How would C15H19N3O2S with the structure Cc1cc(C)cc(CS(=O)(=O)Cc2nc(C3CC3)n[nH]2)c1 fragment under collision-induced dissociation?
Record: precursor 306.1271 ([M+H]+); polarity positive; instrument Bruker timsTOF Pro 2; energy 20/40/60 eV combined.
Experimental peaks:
77.039  5 C6H5+, 79.054  2, 91.054  19 C7H7+, 103.054  4 C8H7+, 104.062  5 C8H8+, 115.054  2, 117.070  5 C9H9+, 119.086  100 C9H11+, 122.072  4 C6H8N3+, 123.079  4, 241.158  3, 242.166  26, 306.127  6 C15H20N3O2S+
